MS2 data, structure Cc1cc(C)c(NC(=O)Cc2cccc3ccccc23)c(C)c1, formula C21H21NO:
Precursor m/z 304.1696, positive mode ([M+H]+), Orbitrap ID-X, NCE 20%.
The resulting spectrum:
> 30 %	304.1697 [C21H22NO+]
5–30 %	136.1116 [C9H14N+] / 141.0694 [C11H9+] / 143.0850 [C11H11+]
